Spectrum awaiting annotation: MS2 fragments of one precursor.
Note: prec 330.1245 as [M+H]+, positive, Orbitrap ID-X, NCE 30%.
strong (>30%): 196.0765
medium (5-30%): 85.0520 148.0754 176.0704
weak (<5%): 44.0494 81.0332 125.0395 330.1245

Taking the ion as [M+H]+, the neutral mass is 330.1245 - 1.0073 = 329.1172 Da.
formula_candidates=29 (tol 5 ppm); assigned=C17H16FN3O3; error=-1.1 ppm; rdbe=11
Working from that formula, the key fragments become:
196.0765 C10H11FNO2+, loss of C7H6N2O
176.0704 C10H10NO2+, loss of C7H7FN2O
148.0754 C9H10NO+, loss of C8H7FN2O2
125.0395 C7H6FO+, loss of C10H11N3O2
85.0520 C4H7NO+, loss of C13H10FN2O2
Correct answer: n1cc(-c2ccoc2)cn1CCNC(=O)COc1ccccc1F with formula C17H16FN3O3
